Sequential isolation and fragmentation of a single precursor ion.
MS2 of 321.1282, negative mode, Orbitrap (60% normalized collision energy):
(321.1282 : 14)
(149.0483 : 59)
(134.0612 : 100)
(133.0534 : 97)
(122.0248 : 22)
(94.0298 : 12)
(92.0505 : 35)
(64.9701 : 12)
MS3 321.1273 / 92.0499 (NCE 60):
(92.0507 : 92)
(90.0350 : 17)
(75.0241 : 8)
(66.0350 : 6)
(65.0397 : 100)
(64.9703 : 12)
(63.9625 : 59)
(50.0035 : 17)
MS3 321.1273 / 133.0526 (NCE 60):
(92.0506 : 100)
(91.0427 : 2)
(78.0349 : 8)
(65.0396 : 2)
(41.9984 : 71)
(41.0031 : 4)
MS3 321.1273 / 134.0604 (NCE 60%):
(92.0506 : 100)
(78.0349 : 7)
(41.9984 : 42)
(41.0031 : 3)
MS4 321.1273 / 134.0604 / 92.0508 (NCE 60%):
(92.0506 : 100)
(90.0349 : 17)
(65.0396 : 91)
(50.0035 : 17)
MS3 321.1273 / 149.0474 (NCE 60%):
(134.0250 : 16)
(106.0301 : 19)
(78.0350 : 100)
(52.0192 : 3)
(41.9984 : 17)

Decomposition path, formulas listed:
C16H21N2O3S-, minus C10H15NO3S gives C6H6N-
C16H21N2O3S-, minus C8H14NO2S gives C8H7NO-
C16H21N2O3S-, minus C8H13NO2S gives C8H8NO-, minus C2H2O gives C6H6N-
Question: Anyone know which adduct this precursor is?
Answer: [M-H]-
Question: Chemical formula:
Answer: C16H22N2O3S
Question: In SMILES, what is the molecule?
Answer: C12CCC(C1)CC2CNS(=O)(=O)c1ccc(NC(C)=O)cc1
Question: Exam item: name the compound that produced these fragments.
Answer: N-(4-{[(bicyclo[2.2.1]hept-2-ylmethyl)amino]sulfonyl}phenyl)acetamide
